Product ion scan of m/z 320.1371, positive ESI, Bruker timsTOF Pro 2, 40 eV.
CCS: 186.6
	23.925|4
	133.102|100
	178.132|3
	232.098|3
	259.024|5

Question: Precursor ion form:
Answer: [M+Na]+
Question: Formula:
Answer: C17H19N3O2
Question: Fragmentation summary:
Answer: 133.102 C10H13+
Question: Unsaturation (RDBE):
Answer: 10
Question: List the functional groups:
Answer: amide; benzene ring; pyrazole
Question: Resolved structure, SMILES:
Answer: O=C(NC1CCCOc2ccccc21)c1cc2n(n1)CCC2
